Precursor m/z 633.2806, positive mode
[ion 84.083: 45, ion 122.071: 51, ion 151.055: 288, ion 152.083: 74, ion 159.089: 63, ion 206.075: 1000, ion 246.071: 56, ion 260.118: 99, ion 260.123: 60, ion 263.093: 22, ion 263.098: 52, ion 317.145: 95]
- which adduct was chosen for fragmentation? [2M+H]+
- So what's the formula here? C16H20N4OS
- Give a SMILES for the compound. Cc1ccc(Cc2nnc(NC(=O)CNCC3CC3)s2)cc1
- Which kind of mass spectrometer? Bruker timsTOF Pro 2
- Energy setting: 60 eV
- CCS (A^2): 258.5
